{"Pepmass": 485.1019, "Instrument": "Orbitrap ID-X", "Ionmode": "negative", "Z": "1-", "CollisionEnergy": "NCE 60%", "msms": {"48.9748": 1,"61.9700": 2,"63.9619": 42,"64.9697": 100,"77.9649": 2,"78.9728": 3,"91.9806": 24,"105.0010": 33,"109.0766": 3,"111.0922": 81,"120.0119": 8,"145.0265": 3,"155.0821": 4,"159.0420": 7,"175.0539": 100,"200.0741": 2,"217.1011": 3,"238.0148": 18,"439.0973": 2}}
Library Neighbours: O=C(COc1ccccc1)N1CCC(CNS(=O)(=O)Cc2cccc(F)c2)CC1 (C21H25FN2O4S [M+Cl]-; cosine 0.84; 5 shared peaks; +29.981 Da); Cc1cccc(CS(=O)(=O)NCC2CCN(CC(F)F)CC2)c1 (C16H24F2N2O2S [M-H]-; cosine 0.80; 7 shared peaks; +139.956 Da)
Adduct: [M+HCOO]-
Neutral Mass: 440.1051
Formula: C17H23F3N2O4S2
Fragments: 111.0922 C6H11N2-, 64.9697 HO2S-, 63.9619 O2S-
Smiles: O=S(=O)(Cc1ccc(C(F)(F)F)cc1)NCC1CCN(S(=O)(=O)C2CC2)CC1
